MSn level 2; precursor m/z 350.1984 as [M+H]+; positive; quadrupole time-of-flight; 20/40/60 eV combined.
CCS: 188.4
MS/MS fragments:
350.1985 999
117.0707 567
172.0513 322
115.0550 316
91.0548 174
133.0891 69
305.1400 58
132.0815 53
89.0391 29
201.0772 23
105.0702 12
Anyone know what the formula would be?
C20H23N5O
Which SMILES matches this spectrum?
c1nn(-c2ccccc2)nc1C(=O)NCc1ccc(CCN(C)C)cc1
